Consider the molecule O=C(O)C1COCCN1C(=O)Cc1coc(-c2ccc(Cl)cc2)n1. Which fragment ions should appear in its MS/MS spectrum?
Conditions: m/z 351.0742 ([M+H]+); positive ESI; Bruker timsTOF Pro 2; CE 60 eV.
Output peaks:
SHORT [≤ 5 %]: 75.023
MEDIUM [5–30 %]: 101.039,111.000,138.996,164.027
TALL [> 30 %]: 86.060,102.047,137.016
CCS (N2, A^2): 180.4
